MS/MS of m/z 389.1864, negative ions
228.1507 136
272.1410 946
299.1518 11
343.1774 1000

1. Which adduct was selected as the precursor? [M+HCOO]-
2. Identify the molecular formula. C18H24N4O3
3. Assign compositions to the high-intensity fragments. 343.1774 C18H23N4O3-
4. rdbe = 9
5. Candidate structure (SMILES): COCc1nocc1C(=O)NCCC1CCN(c2ccncc2)CC1
6. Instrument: Bruker timsTOF Pro 2
7. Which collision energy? 20 eV
8. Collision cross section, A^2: 198.9
